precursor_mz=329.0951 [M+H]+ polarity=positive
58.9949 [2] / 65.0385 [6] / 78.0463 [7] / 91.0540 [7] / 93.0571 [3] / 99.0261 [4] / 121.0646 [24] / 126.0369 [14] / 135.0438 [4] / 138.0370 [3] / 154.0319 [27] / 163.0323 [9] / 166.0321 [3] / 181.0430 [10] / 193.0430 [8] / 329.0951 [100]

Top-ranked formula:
C17H16N2O3S
Detected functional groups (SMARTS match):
ketone; methoxy; benzene ring; thiophene; pyrimidine
Can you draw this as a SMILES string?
COc1cccc(C(=O)Cn2cnc3sc(C)c(C)c3c2=O)c1
Which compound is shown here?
3-[2-(3-methoxyphenyl)-2-oxoethyl]-5,6-dimethylthieno[2,3-d]pyrimidin-4(3H)-one
MS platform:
Orbitrap ID-X, MSn scans merged into one pseudo-MS2
CE:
NCE 20/40/45/60 merged
